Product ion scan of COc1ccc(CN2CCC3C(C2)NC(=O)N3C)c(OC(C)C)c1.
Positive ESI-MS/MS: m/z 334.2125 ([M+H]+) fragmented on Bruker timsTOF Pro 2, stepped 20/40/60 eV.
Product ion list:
- s [over 30%]: 137.060 [C8H9O2+], 179.107 [C11H15O2+]
- m [5 to 30%]: 109.065 [C7H9O+]
- w [up to 5%]: 77.039 [C6H5+], 79.054 [C6H7+], 81.070 [C6H9+], 94.042
Ion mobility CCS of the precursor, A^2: 177.2
